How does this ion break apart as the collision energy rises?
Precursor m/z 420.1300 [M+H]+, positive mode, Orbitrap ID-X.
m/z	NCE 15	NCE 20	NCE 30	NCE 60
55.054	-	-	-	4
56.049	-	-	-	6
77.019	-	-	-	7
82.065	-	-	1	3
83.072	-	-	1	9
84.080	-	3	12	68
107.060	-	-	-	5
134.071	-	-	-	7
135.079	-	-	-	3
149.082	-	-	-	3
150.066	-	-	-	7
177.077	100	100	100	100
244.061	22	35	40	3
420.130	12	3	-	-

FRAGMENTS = 244.061 C8H13F3NO2S+, 177.077 C8H9N4O+, 84.080 C5H10N+
FORMULA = C16H20F3N5O3S
SMILES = c1(-c2cnn(C)c2)cnc(OC2CCN(S(=O)(=O)CCC(F)(F)F)CC2)nc1
